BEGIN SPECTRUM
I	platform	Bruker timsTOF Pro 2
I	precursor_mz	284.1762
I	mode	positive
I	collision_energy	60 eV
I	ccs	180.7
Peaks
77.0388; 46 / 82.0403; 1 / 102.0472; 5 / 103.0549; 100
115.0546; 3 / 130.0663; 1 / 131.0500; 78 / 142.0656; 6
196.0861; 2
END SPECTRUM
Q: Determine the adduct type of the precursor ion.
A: [M+H]+
Q: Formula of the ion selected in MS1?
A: C17H22N3O+
Q: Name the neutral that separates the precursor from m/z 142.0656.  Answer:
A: C7H14N2O
Q: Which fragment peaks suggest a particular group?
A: 77.0388 = phenyl
Q: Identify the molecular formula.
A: C17H21N3O
Q: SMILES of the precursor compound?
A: CCCn1cc(NC(=O)c2ccc(C3CCC3)cc2)cn1
